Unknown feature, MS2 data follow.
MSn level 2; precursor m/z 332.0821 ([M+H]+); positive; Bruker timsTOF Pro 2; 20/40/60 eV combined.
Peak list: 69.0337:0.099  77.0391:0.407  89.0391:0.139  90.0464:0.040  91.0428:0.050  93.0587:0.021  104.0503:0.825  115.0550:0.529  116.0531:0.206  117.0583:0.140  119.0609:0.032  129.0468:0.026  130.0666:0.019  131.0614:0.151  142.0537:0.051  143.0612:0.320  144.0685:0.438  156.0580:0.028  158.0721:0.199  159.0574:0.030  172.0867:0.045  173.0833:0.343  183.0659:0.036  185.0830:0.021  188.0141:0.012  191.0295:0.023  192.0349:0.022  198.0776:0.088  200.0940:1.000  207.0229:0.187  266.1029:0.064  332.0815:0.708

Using [M+H]+, the arithmetic 332.0821 - 1.0073 gives 331.0748 Da for M.
Formula: C14H13N5O3S, +2.8 ppm, RDBE 11 (one of 77 candidates at 10 ppm).
Interpretation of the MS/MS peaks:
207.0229 C9H7N2O2S+, loss of C5H7N3O
144.0685 C9H8N2+, loss of C5H6N3O3S
143.0612 C9H7N2+, loss of C5H7N3O3S
77.0391 C6H5+, loss of C8H9N5O3S; phenyl
The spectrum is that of N-(5-cyclopropyl-1,2,4-oxadiazol-3-yl)-1-phenyl-1H-pyrazole-4-sulfonamide, C14H13N5O3S, SMILES N(c1noc(C2CC2)n1)S(=O)(=O)c1cnn(-c2ccccc2)c1.
